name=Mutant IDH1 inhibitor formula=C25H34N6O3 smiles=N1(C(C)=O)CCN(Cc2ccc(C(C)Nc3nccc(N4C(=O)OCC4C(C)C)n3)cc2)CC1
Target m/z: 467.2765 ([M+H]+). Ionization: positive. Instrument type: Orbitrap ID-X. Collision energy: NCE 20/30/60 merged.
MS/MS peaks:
Intense [>30%] at m/z 117.0697 [C9H9+],245.1651 [C15H21N2O+].
Moderate [5-30%] at m/z 111.0662,115.0540 [C9H7+],223.1193 [C10H15N4O2+],339.1820 [C19H23N4O2+],467.2763 [C25H35N6O3+].
Faint [<5%] at m/z 91.0539 [C7H7+],123.0663 [C5H7N4+],127.0865 [C6H11N2O+],138.1025,179.1292 [C9H15N4+].
